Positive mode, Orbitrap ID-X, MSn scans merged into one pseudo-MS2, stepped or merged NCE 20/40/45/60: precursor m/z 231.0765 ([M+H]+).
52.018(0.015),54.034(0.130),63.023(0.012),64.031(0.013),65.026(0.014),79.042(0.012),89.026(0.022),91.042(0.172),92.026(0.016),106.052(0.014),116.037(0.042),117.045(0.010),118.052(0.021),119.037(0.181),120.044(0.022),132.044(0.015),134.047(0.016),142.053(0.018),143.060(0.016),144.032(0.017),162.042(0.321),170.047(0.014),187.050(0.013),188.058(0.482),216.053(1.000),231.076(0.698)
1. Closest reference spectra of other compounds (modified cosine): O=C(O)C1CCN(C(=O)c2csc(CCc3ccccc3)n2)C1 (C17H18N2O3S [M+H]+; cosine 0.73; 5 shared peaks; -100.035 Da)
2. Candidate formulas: C12H10N2O3 (+0.4 ppm), C8H14F3O2P (+3.8 ppm), C7H11ClN6O (+4.1 ppm), C6H11N6O2P (+4.8 ppm); 10 CHNOPSFCl formulas within 5 ppm
3. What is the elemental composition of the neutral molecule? C12H10N2O3
4. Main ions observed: 216.053 C11H8N2O3+, 188.058 C10H8N2O2+
5. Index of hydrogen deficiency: 9
6. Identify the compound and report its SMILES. c1nc(-c2ccccc2OC)ncc1C(=O)O
